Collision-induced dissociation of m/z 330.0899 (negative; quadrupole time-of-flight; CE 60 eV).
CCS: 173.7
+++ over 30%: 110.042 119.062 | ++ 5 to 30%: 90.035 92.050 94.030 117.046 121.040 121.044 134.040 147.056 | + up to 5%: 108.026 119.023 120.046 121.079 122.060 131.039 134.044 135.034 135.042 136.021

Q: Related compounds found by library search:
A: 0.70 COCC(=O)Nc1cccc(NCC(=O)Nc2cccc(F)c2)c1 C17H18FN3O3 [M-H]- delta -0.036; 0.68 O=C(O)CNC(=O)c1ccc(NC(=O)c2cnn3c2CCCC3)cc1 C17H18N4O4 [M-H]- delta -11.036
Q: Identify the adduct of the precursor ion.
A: [M-H]-
Q: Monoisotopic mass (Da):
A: 331.0968
Q: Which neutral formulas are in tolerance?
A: C8H16ClF2N7O3 (+0.2 ppm), C16H14FN3O4 (+1.0 ppm), C9H23ClN5O2PS (-8.1 ppm); 69 CHNOPSFCl formulas within 10 ppm
Q: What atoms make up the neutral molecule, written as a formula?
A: C16H14FN3O4
Q: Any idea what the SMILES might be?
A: O=C(O)C1CCCN1C(=O)c1ccc(=O)n(-c2ccc(F)cc2)n1
